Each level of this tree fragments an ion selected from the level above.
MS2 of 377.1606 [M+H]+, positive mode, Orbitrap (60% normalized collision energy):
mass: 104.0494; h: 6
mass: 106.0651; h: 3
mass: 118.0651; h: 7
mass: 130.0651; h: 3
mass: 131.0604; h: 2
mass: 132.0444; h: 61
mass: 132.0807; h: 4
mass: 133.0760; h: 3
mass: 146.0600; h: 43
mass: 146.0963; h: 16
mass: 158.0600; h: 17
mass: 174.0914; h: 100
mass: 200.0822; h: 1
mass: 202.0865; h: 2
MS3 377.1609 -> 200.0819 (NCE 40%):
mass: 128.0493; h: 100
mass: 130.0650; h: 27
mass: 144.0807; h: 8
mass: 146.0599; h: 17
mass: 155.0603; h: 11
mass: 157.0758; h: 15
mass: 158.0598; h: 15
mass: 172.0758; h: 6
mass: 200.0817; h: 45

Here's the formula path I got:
C21H21N4O3+ -(C10H11NO2)-> C11H10N3O+
Which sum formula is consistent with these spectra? C21H20N4O3. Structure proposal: O=C(CCC1Cc2ccccc2NC1=O)Nc1c(-c2ccccc2)[nH][nH]c1=O.
